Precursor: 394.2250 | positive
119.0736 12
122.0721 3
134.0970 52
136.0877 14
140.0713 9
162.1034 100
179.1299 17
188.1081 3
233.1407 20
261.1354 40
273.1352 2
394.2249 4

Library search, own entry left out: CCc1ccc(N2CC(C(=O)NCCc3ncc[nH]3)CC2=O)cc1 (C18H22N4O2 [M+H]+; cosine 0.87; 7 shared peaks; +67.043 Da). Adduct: [M+H]+. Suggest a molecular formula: C22H27N5O2. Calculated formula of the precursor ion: C22H28N5O2+. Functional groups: amide; lactam; benzene ring. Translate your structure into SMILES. CCc1ccccc1N1CC(C(=O)N2CCCN(c3cccnn3)CC2)CC1=O. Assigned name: 1-(2-ethylphenyl)-4-[4-(pyridazin-3-yl)-1,4-diazepane-1-carbonyl]pyrrolidin-2-one. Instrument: Bruker timsTOF Pro 2. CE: 40 eV. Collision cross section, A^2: 187.1.
